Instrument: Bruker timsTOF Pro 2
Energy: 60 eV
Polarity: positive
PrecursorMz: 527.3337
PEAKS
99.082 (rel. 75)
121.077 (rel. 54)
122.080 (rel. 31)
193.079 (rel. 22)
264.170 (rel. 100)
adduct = [2M+H]+
formula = C14H21N3O2
smiles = CC1(C(=O)NC2CCc3[nH]cnc3C2)CCCOC1
